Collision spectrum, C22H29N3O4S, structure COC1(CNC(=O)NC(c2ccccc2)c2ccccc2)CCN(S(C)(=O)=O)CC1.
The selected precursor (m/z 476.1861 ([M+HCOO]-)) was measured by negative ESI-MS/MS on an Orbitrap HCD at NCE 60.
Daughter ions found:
{"data": [[44.9977, 1000], [78.9852, 286], [93.9962, 349, "CH4NO2S-"], [102.0343, 170, "C7H4N-"], [162.0587, 232, "C6H12NO2S-"], [189.0693, 135]]}
